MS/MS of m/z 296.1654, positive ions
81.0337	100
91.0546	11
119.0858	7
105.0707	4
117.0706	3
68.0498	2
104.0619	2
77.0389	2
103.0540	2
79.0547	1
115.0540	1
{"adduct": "[M+H]+", "neutral_mass": "295.1572", "formula": "C19H21NO2", "fragments": "119.0858 C9H11+; 105.0707 C8H9+; 91.0546 C7H7+; 81.0337 C5H5O+", "smiles": "C#CCN(Cc1ccco1)C(=O)CCc1ccc(CC)cc1", "instrument": "Bruker timsTOF Pro 2", "collision_energy": "60 eV", "ccs": "172.3"}
